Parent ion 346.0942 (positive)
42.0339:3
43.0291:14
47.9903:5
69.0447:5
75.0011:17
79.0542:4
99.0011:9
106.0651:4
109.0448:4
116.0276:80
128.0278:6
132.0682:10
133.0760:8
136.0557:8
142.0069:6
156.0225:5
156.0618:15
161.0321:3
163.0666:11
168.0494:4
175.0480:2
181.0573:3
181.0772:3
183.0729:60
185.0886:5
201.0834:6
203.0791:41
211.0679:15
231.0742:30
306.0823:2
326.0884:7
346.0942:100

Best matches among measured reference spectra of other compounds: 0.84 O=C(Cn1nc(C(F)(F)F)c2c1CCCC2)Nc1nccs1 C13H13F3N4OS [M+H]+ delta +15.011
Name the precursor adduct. [M+H]+
Based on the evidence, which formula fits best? C13H14F3N5OS
Which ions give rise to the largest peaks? 231.0742 C10H10F3N2O+; 211.0679 C10H9F2N2O+; 203.0791 C9H10F3N2+; 183.0729 C9H9F2N2+; 163.0666 C9H8FN2+; 156.0618 C8H8F2N+; 116.0276 C3H6N3S+; 99.0011 C3H3N2S+
What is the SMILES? Cc1nnc(NC(=O)Cn2nc(C(F)(F)F)c3c2CCCC3)s1
MS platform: Orbitrap ID-X, MSn scans merged into one pseudo-MS2
Collision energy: merged NCE 15/20/30/40/60
